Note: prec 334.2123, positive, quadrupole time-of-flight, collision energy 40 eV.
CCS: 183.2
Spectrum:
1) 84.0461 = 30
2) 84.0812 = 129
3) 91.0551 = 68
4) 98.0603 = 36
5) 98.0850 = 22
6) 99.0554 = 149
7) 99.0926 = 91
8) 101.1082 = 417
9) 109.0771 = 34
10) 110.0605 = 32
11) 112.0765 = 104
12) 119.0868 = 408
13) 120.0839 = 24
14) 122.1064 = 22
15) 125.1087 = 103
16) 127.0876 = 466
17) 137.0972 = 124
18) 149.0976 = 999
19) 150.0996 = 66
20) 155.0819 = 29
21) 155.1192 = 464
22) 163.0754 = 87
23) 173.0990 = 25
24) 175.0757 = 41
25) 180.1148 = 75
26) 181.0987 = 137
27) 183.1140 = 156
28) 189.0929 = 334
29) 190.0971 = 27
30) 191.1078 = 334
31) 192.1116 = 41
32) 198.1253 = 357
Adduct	[M+H]+
Fragments	198.1253 C9H16N3O2+; 191.1078 C12H15O2+; 189.0929 C12H13O2+; 155.1192 C8H15N2O+; 149.0976 C10H13O+; 127.0876 C6H11N2O+; 119.0868 C9H11+; 101.1082 C5H13N2+
Formula	C18H27N3O3
Rdbe	7
Smiles	Cc1cc(C)c(C)c(OCCC(=O)N2CCCN(C(N)=O)CC2)c1
